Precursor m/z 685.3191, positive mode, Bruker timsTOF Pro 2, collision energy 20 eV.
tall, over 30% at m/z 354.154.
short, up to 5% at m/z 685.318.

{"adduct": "[2M+Na]+", "formula": "C16H21N5O3"}
